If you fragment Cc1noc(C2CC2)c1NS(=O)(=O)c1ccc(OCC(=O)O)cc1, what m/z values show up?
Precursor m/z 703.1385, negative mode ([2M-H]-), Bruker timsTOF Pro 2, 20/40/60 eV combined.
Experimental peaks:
MZ height assignment
351.066 100 C15H15N2O6S-
293.060 100 C13H13N2O4S-
156.996 11 C6H5O3S-
93.033 8 C6H5O-
215.003 4 C8H7O5S-
229.098 3
